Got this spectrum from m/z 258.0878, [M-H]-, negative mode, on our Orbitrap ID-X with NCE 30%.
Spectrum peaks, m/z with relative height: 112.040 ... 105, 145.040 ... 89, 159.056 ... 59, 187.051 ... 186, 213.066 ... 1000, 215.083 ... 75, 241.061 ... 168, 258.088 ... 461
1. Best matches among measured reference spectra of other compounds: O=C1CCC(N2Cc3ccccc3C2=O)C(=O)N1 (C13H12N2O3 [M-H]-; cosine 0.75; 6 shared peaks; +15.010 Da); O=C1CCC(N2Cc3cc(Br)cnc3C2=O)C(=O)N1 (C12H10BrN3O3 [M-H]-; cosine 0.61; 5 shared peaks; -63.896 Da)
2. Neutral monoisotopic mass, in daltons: 259.0957
3. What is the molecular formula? C13H13N3O3
4. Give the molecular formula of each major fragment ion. 241.061 C13H9N2O3-, 213.066 C12H9N2O2-, 187.051 C10H7N2O2-
5. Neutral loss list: H3N (ammonia) to 241.061; CH3NO (formamide (or NH3 + CO)) to 213.066
6. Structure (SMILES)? Nc1cccc2c1CN(C1CCC(=O)NC1=O)C2=O
7. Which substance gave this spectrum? Lenalidomide
